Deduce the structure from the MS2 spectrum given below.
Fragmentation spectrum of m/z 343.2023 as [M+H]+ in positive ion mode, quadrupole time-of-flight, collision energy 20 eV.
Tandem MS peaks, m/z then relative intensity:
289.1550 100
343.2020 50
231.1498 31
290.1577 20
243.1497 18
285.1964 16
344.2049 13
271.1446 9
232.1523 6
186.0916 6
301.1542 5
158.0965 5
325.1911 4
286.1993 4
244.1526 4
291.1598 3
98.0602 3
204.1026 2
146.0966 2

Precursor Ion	C20H27N2O3+
Fragments	289.1550 C16H21N2O3+; 243.1497 C15H19N2O+; 231.1498 C14H19N2O+
Formula	C20H26N2O3
Rdbe	9
Groups	amide; lactam; benzene ring
Smiles	O=C1CCCN1CCC1CN(C(=O)COCC2CC2)c2ccccc21
